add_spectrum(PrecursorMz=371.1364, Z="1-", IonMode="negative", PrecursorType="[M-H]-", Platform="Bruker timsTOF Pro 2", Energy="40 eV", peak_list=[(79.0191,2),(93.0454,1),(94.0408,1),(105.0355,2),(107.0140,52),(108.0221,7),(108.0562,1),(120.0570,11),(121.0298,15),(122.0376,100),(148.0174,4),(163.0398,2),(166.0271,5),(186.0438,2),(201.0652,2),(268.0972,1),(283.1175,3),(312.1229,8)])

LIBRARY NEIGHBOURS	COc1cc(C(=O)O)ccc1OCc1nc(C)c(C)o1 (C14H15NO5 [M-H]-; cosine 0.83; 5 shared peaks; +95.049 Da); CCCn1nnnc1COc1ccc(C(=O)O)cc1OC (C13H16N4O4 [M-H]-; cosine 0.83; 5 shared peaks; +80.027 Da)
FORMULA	C18H20N4O5
FRAGMENTS	121.0298 C7H5O2-; 120.0570 C6H6N3-; 107.0140 C6H3O2-
NAME	3-methoxy-4-{2-oxo-2-[4-(pyrimidin-2-yl)piperazin-1-yl]ethoxy}benzoic acid
SMILES	COc1cc(C(=O)O)ccc1OCC(=O)N1CCN(c2ncccn2)CC1
